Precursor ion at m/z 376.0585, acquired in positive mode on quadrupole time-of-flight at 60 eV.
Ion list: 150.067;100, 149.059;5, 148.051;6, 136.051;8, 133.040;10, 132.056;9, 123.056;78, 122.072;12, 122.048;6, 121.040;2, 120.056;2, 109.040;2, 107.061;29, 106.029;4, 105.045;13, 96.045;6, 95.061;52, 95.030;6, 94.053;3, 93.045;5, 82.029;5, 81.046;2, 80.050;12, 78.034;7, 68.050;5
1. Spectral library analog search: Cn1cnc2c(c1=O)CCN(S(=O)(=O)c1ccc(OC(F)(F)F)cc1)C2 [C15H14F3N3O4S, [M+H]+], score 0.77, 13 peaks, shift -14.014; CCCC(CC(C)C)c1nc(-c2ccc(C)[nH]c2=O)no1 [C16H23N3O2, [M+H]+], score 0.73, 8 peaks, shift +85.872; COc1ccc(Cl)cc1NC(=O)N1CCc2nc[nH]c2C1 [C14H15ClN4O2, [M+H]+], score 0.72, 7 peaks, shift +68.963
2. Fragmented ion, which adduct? [M+H]+
3. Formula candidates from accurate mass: C16H16ClF2NO3S (+1.3 ppm), C14H12F3N3O4S (+3.1 ppm), C7H15ClF4N5O4P (+6.9 ppm); 160 CHNOPSFCl formulas within 10 ppm
4. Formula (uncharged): C14H12F3N3O4S
5. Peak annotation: 150.067 C7H8N3O+; 123.056 C6H7N2O+; 107.061 C6H7N2+
6. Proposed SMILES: O=c1[nH]cnc2c1CCN(S(=O)(=O)c1cccc(OC(F)(F)F)c1)C2
7. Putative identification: 7-[3-(trifluoromethoxy)benzenesulfonyl]-3H,4H,5H,6H,7H,8H-pyrido[3,4-d]pyrimidin-4-one
